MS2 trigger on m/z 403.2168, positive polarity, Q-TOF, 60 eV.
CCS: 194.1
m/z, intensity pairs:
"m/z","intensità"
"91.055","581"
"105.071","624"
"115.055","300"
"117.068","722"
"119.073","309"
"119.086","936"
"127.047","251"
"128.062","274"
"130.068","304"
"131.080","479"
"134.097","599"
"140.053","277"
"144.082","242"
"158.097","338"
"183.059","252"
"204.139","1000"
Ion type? [M+H]+
Formula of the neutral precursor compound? C21H30N4O2S
Inferred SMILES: Cc1ccc(C(CN2CCOCC2)NC(=O)NCCc2sc(C)nc2C)cc1
